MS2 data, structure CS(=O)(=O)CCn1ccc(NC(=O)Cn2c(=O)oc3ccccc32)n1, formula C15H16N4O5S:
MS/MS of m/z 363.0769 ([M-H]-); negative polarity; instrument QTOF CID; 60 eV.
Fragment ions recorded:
93.0348:12 106.0409:5[C5H4N3-] 108.0206:100[C4H2N3O-] 118.0297:33[C7H4NO-] 120.0449:69[C7H6NO-] 132.0452:36[C8H6NO-] 134.0240:39[C7H4NO2-]
